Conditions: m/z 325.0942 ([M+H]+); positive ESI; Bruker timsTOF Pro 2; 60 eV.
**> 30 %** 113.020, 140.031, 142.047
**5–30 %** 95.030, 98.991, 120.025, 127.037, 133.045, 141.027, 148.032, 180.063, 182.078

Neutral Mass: 324.0856
Precursor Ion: C14H15F2N4OS+
Fragments: 182.078 C10H10F2N+, 180.063 C10H8F2N+, 142.047 C7H6F2N+, 140.031 C7H4F2N+, 127.037 C7H5F2+, 113.020 C6H3F2+
Formula: C14H14F2N4OS
Rdbe: 9
Groups: amide, aniline nitrogen, benzene ring, pyrrolidine, aryl fluoride
Smiles: Cc1nnsc1C(=O)NC1CCN(c2ccc(F)cc2F)C1
